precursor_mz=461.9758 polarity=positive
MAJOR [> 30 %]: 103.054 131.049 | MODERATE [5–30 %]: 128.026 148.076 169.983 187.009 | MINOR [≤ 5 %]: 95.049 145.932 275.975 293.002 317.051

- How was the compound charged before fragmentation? [M+H]+
- Molecular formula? C18H15Cl4N3OS
- Give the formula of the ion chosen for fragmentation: C18H16Cl4N3OS+
- Main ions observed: 187.009 C7H8ClN2S+; 131.049 C9H7O+; 103.054 C8H7+
- Structure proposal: O=C(C=Cc1ccccc1)NC(NC(=S)Nc1ccc(Cl)cc1)C(Cl)(Cl)Cl
- Instrument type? Orbitrap ID-X
- Collision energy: merged NCE 15/20/60
